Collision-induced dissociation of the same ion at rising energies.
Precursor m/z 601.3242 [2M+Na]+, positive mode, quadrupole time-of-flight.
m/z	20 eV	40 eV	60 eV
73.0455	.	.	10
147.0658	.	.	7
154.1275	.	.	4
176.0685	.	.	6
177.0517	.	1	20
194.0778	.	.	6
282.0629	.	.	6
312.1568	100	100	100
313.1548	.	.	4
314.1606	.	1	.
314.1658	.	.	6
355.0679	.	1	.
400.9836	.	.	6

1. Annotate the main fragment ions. 312.1568 C17H23NNaO3+, 177.0517 C8H10NaO3+
2. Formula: C17H23NO3
3. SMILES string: C1C(C(=O)O)CCCC1C(=O)NC(C)c1ccccc1C
4. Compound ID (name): 3-{[1-(2-methylphenyl)ethyl]carbamoyl}cyclohexane-1-carboxylic acid
